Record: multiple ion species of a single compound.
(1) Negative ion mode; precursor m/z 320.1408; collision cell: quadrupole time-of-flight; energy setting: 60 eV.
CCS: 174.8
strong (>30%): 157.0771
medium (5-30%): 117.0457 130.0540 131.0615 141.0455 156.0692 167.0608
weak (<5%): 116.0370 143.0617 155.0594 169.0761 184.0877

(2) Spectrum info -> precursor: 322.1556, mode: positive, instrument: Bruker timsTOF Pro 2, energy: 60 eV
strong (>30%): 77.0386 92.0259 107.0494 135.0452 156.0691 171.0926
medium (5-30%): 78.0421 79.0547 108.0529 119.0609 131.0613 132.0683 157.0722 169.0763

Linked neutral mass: 321.1481 from 320.1408 as [M-H]-, 321.1483 from 322.1556 as [M+H]+
Which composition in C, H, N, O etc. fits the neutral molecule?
C19H19N3O2
What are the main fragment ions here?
from the [M-H]- precursor, 167.0608 C11H7N2-; 157.0771 C10H9N2-; 156.0692 C10H8N2-; 131.0615 C8H7N2-; 130.0540 C8H6N2-
Top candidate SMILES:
c1(C2CCCN2C(=O)c2cccc(OC)c2)nc2ccccc2[nH]1
